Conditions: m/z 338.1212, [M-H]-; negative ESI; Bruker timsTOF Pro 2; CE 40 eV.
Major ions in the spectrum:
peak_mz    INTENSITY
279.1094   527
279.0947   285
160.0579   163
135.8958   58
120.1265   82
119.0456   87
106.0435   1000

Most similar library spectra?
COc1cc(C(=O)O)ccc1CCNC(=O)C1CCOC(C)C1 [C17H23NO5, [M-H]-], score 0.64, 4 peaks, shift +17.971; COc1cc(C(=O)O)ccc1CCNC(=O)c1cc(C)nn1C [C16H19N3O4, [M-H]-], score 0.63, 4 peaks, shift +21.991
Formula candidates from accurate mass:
C17H19F2NO4 (+0.8 ppm), C14H27Cl2N3S (-5.3 ppm), C15H21N3O4S (+9.4 ppm), C12H17F4N5O2 (-9.9 ppm); 54 CHNOPSFCl formulas within 10 ppm
MolecularFormula:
C17H19F2NO4
Compound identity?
4-[2-({1,1-difluorospiro[2.3]hexan-5-yl}formamido)ethyl]-3-methoxybenzoic acid
Annotated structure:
COc1cc(C(=O)O)ccc1CCNC(=O)C1CC2(C1)CC2(F)F
